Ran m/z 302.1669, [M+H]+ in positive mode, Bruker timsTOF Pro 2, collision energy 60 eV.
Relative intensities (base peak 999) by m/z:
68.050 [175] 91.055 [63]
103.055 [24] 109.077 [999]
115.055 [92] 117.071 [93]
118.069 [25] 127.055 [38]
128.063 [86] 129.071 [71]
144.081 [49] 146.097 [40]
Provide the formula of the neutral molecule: C17H20FN3O. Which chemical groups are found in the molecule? amide, benzene ring, pyrrolidine, pyrazole. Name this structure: 2-(3,5-dimethyl-1H-pyrazol-4-yl)-1-(3-fluoro-3-phenylpyrrolidin-1-yl)ethan-1-one. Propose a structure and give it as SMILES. Cc1n[nH]c(C)c1CC(=O)N1CCC(F)(c2ccccc2)C1.
